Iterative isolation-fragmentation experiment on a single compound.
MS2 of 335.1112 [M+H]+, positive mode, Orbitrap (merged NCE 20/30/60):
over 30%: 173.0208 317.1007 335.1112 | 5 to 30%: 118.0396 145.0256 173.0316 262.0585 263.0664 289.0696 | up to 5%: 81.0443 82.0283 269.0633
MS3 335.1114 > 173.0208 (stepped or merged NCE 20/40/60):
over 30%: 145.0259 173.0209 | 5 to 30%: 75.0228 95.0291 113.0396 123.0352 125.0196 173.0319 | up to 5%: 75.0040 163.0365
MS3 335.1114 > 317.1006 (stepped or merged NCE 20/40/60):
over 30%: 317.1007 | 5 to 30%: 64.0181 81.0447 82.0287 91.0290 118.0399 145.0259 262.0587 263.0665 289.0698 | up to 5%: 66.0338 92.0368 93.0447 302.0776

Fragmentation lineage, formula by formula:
C16H14F3N4O+ -(C8H10N4)-> C8H4F3O+
C16H14F3N4O+ -(H2O)-> C16H12F3N4+
- What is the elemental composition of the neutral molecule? C16H13F3N4O
- Name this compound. N-{2-ETHYL-[1,2,4]TRIAZOLO[1,5-A]PYRIDIN-8-YL}-4-(TRIFLUOROMETHYL)BENZAMIDE
- 2D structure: c1cc(C(F)(F)F)ccc1C(=O)Nc1cccn2nc(CC)nc12
